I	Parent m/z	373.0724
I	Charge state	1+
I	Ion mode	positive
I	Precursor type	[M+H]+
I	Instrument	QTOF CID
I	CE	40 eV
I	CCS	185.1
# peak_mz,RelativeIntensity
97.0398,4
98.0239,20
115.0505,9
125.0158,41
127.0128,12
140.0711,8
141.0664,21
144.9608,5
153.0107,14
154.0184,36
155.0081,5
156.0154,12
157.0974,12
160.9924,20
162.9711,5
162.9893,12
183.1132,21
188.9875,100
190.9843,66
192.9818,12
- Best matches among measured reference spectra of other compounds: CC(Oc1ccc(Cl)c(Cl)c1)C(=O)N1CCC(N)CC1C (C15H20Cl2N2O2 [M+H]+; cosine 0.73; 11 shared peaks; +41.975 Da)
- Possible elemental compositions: C16H18Cl2N2O4 (+2.0 ppm), C14H20Cl2F2N2OS (+2.6 ppm), C21H13N2O3P (-3.4 ppm), C11H5F5N10 (+8.7 ppm); 172 CHNOPSFCl formulas within 10 ppm
- What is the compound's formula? C16H18Cl2N2O4
- Which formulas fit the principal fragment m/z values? 188.9875 C8H7Cl2O+, 183.1132 C9H15N2O2+, 125.0158 C7H6Cl+
- Which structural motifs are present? amide, imide, benzene ring, aryl chloride
- Report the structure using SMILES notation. CC(Oc1ccc(Cl)cc1Cl)C(=O)NC1CC(=O)N(C(C)C)C1=O
